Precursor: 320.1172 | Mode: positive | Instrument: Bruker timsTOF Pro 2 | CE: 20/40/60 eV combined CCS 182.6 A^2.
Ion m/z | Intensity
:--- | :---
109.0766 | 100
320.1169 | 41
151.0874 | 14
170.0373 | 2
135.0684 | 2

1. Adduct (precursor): [M+H]+
2. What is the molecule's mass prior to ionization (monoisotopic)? 319.1088
3. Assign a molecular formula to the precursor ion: C16H19ClN3O2+
4. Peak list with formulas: 151.0874 C8H11N2O+, 109.0766 C6H9N2+
5. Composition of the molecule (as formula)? C16H18ClN3O2
6. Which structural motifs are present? amide, benzene ring, pyrazole, aryl chloride
7. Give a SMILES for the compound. Cc1c(CCC(=O)Nc2cc(Cl)cc3c2OCC3)cnn1C
